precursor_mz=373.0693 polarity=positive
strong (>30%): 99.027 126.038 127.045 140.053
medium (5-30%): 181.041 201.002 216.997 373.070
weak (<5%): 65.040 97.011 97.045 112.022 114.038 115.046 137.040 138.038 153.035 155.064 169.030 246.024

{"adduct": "[M+H]+", "candidate_formulas": "C12H18F2N2O5S2 (-1.3 ppm), C15H17FN2O4S2 (+1.7 ppm), C8H12ClF3N10S (+3.4 ppm), C15H18ClN2O5P (-5.8 ppm), C15H20ClF3OS2 (+6.5 ppm); 180 CHNOPSFCl formulas within 10 ppm", "formula": "C15H17FN2O4S2", "fragments": "216.997 C8H6FO4S+, 201.002 C8H6FO3S+, 155.064 C7H11N2S+, 153.035 C8H6FO2+, 140.053 C7H10NS+, 127.045 C6H9NS+, 126.038 C6H8NS+, 97.045 C6H6F+", "smiles": "Cc1cc(C(=O)O)c(F)c(S(=O)(=O)NCCc2sc(C)nc2C)c1", "instrument": "Bruker timsTOF Pro 2", "collision_energy": "40 eV", "ccs": "177.1"}
